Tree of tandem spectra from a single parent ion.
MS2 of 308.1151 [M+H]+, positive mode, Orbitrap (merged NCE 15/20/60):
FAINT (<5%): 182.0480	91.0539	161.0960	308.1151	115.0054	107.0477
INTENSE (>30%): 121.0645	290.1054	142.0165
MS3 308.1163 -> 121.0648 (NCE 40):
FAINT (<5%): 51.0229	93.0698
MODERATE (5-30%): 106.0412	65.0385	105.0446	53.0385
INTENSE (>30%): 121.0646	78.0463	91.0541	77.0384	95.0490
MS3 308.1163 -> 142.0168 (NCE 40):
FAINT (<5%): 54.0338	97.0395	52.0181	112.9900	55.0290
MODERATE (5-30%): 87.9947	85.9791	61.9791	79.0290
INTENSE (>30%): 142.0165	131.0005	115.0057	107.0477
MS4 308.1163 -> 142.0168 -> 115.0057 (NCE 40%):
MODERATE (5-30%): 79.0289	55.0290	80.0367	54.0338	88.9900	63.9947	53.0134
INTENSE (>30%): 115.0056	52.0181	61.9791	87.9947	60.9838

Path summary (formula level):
C15H19ClN3O2+ -(C7H10ClN3O)-> C8H9O+
C15H19ClN3O2+ -(C10H14O2)-> C5H5ClN3+ -(CHN)-> C4H4ClN2+
1. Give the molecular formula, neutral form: C15H18ClN3O2
2. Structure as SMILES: COc1ccc(CC(C)(O)CNc2ncc(Cl)cn2)cc1
